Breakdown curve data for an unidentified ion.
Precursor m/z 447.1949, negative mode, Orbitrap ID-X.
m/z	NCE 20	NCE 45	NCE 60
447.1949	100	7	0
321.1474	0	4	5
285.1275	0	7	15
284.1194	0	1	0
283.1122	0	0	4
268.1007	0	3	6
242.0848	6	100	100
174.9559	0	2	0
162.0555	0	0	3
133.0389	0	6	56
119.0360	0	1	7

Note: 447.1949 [C24H24FN6O2-] is the top peak at low CE, replaced by 242.0848 [C12H9FN5-] once the energy is high.
State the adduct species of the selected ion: [M-H]-. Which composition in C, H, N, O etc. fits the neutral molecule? C24H25FN6O2. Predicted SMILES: CC(C)Oc1ccc(C(=O)NCCn2ncc3c(NCc4ccc(F)cc4)ncnc32)cc1.
